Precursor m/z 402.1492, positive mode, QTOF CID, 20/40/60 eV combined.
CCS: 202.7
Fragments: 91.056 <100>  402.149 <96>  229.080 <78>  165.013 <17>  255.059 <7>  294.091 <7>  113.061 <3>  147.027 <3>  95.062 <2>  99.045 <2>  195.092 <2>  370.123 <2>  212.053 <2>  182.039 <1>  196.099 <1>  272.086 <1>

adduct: [M+H]+
neutral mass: 401.1409
candidate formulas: C23H22F3NS (-1.5 ppm), C20H23N3O4S (+2.5 ppm), C20H24ClN5S (-5.4 ppm), C12H22ClF2N7O4 (+7.3 ppm); 135 CHNOPSFCl formulas within 10 ppm
formula: C20H23N3O4S
fragments: 294.091 C13H16N3O3S+; 255.059 C14H11N2OS+; 229.080 C13H13N2S+; 165.013 C7H5N2OS+; 91.056 C7H7+
smiles: COCC(C)(CC(=O)O)NC(=O)c1cc2c(C)nn(Cc3ccccc3)c2s1
